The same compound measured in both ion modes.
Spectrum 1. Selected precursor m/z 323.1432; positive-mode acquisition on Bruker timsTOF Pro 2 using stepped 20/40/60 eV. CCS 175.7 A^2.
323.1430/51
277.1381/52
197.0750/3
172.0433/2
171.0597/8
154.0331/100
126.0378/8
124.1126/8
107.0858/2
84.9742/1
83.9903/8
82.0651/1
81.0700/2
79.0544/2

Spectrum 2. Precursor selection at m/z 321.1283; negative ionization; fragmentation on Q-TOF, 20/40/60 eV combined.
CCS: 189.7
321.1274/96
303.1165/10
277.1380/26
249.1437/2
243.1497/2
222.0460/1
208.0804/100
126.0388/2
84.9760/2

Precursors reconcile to 322.1359 from 323.1432 as [M+H]+, 322.1356 from 321.1283 as [M-H]-.
{"formula": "C16H22N2O3S", "fragments": "from the [M+H]+ precursor, 277.1381 C15H21N2OS+, 171.0597 C7H11N2OS+, 154.0331 C7H8NOS+, 126.0378 C6H8NS+, 83.9903 C3H2NS+", "smiles": "CC(C)c1nc(C(=O)N2C(C(=O)O)CC3CCCCC32)cs1"}
